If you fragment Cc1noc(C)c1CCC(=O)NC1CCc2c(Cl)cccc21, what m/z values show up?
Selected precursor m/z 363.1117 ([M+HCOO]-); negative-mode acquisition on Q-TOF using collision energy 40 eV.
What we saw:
{"data": [[149.0166, 999, "C9H6Cl-"], [167.0825, 773], [124.0759, 482], [167.0894, 205], [167.0932, 179], [317.1111, 170, "C17H18ClN2O2-"], [149.0828, 159], [83.0511, 157, "C5H7O-"], [108.0476, 134, "C6H6NO-"], [317.1238, 120], [318.1032, 117], [172.0797, 70, "C11H10NO-"]]}
